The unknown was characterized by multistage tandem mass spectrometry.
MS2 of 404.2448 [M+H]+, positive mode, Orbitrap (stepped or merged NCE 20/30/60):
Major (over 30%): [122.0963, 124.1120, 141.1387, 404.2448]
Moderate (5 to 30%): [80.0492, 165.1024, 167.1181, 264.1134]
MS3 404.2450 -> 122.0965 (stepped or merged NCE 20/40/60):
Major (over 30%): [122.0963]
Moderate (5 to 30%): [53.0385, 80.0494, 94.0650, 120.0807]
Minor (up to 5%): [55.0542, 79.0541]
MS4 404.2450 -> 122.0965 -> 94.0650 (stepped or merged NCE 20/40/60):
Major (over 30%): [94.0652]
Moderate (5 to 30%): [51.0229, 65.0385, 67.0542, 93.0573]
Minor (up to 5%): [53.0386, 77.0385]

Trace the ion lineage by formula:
C24H30N5O+ -(C16H18N4O)-> C8H12N+ -(C2H4)-> C6H8N+
- Formula: C24H29N5O
- Tentative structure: O=C(NCc1cccc(Cn2cnc3ccccc32)c1)NC1CCN2CCCC2C1
